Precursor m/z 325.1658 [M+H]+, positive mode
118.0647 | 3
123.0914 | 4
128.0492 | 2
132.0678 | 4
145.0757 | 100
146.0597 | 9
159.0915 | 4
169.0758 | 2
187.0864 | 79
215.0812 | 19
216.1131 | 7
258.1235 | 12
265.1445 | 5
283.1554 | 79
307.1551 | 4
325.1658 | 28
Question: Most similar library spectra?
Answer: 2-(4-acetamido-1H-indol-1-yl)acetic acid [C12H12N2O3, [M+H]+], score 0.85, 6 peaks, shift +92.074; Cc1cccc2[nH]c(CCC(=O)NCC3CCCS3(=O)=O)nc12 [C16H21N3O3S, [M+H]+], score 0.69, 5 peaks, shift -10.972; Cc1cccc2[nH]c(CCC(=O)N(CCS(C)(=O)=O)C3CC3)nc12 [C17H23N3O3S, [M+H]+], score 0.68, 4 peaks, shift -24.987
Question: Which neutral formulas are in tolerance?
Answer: C10H21F5N4O2 (+0.2 ppm), C18H20N4O2 (-0.3 ppm), C15H24ClF3N2 (+1.6 ppm), C15H21FN4O3 (-3.8 ppm); 18 CHNOPSFCl formulas within 5 ppm
Question: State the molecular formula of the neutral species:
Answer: C18H20N4O2
Question: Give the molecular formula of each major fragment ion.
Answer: 283.1554 C16H19N4O+, 265.1445 C16H17N4+, 258.1235 C14H16N3O2+, 216.1131 C12H14N3O+, 215.0812 C12H11N2O2+, 187.0864 C11H11N2O+, 145.0757 C9H9N2+, 132.0678 C8H8N2+
Question: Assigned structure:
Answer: c1cccn1CCNC(=O)Cn1ccc2c(NC(C)=O)cccc21
Question: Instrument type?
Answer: Orbitrap ID-X
Question: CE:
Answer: merged NCE 20/30/60
